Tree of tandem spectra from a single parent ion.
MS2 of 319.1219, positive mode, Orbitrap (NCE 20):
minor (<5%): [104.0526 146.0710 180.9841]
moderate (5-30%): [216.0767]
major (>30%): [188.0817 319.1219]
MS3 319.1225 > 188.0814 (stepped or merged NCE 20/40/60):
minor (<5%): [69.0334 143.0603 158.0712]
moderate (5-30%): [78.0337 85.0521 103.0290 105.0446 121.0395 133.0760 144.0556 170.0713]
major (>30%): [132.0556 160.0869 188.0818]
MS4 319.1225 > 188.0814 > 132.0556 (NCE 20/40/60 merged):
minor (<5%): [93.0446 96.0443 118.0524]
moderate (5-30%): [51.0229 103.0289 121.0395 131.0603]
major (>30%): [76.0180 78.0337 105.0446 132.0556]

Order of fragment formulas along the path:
C15H19N4O2S+ -(C5H9NOS)-> C10H10N3O+ -(C3H4O)-> C7H6N3+
Precursor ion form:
[M+H]+
Neutral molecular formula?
C15H18N4O2S
Canonical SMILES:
N#Cc1cccnc1N1CCOC(C(=O)N2CCSCC2)C1
